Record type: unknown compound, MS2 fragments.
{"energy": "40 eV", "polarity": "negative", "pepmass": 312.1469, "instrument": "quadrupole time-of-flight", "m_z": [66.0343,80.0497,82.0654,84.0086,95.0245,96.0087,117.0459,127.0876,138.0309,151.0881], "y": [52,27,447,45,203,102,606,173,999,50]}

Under [M-H]-, neutral M equals 312.1469 + 1.0073 = 313.1542 Da.
Tolerance 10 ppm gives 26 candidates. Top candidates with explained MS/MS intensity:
C16H19N5O2 +1.0 ppm, 100%
C13H20FN5O3 -2.7 ppm, 100%
C14H24N3O3P -4.3 ppm, 100%
C15H24ClN3O2 -4.9 ppm, 100%
Tied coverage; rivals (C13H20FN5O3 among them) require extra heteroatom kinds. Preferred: C16H19N5O2, +1.0 ppm, RDBE 10.
Interpreting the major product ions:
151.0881 C8H11N2O-, loss of C8H7N3O
138.0309 C5H4N3O2-, loss of C11H14N2
117.0459 C7H5N2-, loss of C9H13N3O2
82.0654 C5H8N-, loss of C11H10N4O2
Verdict: CC(C)CC(C(N)=O)c1nc(Cn2cnc3ccccc32)no1 (formula C16H19N5O2).
